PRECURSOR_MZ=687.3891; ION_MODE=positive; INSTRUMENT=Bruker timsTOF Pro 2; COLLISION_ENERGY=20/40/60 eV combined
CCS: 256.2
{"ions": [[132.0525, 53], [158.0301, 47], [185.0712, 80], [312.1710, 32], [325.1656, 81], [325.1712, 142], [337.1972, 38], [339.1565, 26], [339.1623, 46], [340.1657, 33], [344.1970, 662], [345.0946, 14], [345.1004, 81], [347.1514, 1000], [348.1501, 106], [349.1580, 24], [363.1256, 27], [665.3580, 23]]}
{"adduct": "[2M+H]+", "formula": "C19H25N3O3", "precursor_ion": "C38H51N6O6+", "smiles": "COCC1CN(C(=O)c2cn(C)nc2-c2ccccc2)CC(C)(C)O1", "name": "6-(methoxymethyl)-2,2-dimethyl-4-(1-methyl-3-phenyl-1H-pyrazole-4-carbonyl)morpholine"}
